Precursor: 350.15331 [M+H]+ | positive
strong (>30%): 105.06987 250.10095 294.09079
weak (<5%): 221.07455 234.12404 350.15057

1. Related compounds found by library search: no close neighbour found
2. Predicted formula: C17H23N3O3S
3. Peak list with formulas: 294.09079 C13H16N3O3S+; 250.10095 C12H16N3OS+; 221.07455 C11H13N2OS+; 105.06987 C8H9+
4. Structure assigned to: tert-butyl 2-{5-[(2-methylbenzyl)sulfanyl]-1,3,4-oxadiazol-2-yl}ethylcarbamate
5. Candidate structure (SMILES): Cc1ccccc1CSc1nnc(CCNC(=O)OC(C)(C)C)o1
6. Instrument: Orbitrap ID-X
7. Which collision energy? NCE 15%
